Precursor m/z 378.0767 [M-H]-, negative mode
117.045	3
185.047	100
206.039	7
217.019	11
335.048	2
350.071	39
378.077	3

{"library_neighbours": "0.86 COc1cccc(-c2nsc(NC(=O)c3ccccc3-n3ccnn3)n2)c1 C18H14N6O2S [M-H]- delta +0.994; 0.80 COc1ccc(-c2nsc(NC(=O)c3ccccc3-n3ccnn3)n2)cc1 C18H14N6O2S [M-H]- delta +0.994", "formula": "C17H13N7O2S", "smiles": "COc1cccc(-c2nsc(NC(=O)c3ccccc3-n3cnnn3)n2)c1", "instrument": "Bruker timsTOF Pro 2", "collision_energy": "20/40/60 eV combined", "ccs": "203.2"}
